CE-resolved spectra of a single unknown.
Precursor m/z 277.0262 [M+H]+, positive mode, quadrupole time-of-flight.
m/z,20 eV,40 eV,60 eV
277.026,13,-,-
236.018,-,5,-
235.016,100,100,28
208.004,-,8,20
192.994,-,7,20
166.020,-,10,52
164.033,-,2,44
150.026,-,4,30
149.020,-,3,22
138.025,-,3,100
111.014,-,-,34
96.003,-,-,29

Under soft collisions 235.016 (C8H6F3N2OS+) leads; under hard collisions 138.025 (C6H6N2S+) leads.
1. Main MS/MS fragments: 235.016 C8H6F3N2OS+, 138.025 C6H6N2S+
2. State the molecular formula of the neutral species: C10H7F3N2O2S
3. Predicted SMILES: CC(=O)Nc1nc2ccc(OC(F)(F)F)cc2s1
